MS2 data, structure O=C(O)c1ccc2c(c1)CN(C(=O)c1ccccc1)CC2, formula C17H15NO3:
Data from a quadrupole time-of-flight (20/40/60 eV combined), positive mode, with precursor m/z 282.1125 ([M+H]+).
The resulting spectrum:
- Large [>30%]: 77.0391 [C6H5+]	105.0340 [C7H5O+]	282.1131 [C17H16NO3+]
- Medium [5-30%]: 115.0547 [C9H7+]	142.0657 [C10H8N+]	160.0762 [C10H10NO+]	264.1025 [C17H14NO2+]
- Small [<5%]: 117.0702 [C9H9+]
CCS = 168.4
